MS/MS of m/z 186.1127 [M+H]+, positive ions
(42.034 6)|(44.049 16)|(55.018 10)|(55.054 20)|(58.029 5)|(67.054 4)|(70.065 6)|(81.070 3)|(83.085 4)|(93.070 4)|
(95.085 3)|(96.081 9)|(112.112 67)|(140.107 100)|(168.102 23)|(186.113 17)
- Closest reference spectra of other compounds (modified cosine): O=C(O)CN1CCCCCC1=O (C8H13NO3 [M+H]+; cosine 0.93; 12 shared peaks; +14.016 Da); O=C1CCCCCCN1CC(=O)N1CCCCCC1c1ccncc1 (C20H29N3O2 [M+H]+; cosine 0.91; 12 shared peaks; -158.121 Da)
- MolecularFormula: C9H15NO3
- Write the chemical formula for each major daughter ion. 168.102 C9H14NO2+; 140.107 C8H14NO+; 112.112 C7H14N+
- Observed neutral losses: H2O (water) to 168.102, CH2O2 (formic acid (or H2O + CO)) to 140.107
- What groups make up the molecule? carboxylic acid; lactam
- Name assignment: 2-(2-oxoazocan-1-yl)acetic acid
- Report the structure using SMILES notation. O=C(O)CN1CCCCCCC1=O
- Instrument: Orbitrap ID-X, MSn scans merged into one pseudo-MS2
- Which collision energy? stepped or merged NCE 20/30/40/60
